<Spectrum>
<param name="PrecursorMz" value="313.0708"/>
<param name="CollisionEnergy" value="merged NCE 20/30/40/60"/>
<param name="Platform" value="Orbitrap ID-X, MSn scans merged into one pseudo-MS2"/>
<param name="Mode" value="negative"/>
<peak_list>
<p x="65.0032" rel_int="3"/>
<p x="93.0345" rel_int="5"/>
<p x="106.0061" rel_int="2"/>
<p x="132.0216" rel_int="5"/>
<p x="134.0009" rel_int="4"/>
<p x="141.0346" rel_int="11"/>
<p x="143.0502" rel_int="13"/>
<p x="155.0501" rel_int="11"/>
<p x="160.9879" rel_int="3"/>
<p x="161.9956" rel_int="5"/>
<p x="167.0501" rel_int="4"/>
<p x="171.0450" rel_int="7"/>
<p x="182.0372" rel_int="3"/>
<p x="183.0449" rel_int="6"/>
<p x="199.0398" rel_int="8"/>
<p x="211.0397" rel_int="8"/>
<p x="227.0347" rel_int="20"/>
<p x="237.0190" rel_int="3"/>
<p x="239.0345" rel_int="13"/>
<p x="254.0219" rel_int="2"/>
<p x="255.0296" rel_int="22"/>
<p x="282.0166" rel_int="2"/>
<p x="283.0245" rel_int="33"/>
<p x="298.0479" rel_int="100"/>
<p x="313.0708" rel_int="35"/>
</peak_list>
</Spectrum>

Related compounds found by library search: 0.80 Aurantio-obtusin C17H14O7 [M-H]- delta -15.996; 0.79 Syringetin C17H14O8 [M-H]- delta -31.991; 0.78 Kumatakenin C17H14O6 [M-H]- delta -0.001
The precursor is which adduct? [M-H]-
Formula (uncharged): C17H14O6
Best-matching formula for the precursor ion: C17H13O6-
Key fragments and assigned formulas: 298.0479 C16H10O6-; 283.0245 C15H7O6-; 255.0296 C14H7O5-
How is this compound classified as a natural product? Shikimates and Phenylpropanoids; Isoflavonoids
2D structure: COc1ccc(-c2coc3cc(O)c(OC)c(O)c3c2=O)cc1
Best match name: Irisolidone
Found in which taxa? Pueraria montana, Iris tingitana, Wisteria brachybotrys and others
